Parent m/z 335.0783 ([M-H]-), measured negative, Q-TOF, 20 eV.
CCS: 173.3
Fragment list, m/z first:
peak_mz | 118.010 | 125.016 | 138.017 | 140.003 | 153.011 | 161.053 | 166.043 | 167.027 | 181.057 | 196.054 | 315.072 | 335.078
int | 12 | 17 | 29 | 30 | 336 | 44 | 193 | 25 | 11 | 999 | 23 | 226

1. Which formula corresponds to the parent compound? C14H16ClF3N2O2
2. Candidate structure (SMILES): CC(NC(=O)N1CCOC(c2ccc(Cl)cc2)C1)C(F)(F)F
